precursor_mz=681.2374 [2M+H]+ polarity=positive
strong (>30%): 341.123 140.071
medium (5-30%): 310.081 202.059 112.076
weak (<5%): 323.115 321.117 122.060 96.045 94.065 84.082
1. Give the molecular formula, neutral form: C15H15F3N4O2
2. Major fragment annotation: 202.059 C8H7F3N3+; 140.071 C7H10NO2+; 112.076 C6H10NO+
3. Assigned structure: CN1CCC(C(=O)Nc2cc(C(F)(F)F)c3cn[nH]c3c2)CC1=O
4. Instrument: Bruker timsTOF Pro 2
5. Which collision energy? 60 eV
6. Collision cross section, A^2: 233.6
